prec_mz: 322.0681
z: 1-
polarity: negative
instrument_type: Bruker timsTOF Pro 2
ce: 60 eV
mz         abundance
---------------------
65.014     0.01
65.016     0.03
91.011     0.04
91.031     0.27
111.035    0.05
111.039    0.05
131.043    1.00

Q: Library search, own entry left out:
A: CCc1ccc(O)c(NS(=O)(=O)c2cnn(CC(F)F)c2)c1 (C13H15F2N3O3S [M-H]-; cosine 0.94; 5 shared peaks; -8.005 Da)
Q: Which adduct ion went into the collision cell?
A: [M-H]-
Q: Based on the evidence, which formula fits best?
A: C11H15F2N3O4S
Q: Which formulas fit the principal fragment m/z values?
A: 131.043 C5H5F2N2-; 111.035 C5H4FN2-
Q: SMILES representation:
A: O=C(O)C1CCCCN1S(=O)(=O)c1cnn(CC(F)F)c1
